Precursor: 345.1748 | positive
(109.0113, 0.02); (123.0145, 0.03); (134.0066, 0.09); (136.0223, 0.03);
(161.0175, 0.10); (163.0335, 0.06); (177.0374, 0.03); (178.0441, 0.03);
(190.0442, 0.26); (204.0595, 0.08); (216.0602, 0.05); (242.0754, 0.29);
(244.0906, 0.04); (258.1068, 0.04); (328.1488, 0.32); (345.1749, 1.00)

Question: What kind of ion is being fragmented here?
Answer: [M+H]+
Question: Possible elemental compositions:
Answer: C18H24N4OS (+1.3 ppm), C10H28N6O3S2 (+3.2 ppm), C14H30ClFN2O2S (-7.4 ppm), C11H29N4O4PS (+8.2 ppm); 50 CHNOPSFCl formulas within 10 ppm
Question: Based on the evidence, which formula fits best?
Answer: C18H24N4OS
Question: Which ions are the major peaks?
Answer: 328.1488 C18H22N3OS+; 242.0754 C13H12N3S+; 204.0595 C10H10N3S+; 190.0442 C9H8N3S+; 161.0175 C8H5N2S+
Question: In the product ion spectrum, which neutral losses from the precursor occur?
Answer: H3N (ammonia) to 328.1488
Question: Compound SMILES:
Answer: NC1CCCOC1C1CCN(c2cncc(-c3cccs3)n2)CC1
Question: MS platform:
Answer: Bruker timsTOF Pro 2
Question: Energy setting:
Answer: 20/40/60 eV combined
Question: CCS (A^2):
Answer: 190.1
